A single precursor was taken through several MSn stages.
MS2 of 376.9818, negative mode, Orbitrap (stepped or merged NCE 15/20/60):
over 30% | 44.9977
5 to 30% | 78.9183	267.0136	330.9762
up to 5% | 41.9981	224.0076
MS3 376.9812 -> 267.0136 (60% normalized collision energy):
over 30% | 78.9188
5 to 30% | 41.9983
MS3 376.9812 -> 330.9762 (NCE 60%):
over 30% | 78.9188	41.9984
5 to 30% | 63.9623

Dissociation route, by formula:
C12H14BrN2O5S- -(CH2O4S)-> C11H12BrN2O-
C12H14BrN2O5S- -(CH2O2)-> C11H12BrN2O3S-
Question: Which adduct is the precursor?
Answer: [M+HCOO]-
Question: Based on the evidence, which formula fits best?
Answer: C11H13BrN2O3S
Question: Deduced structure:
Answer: NC(=O)CN1C(c2ccc(Br)cc2)CCS1(=O)=O
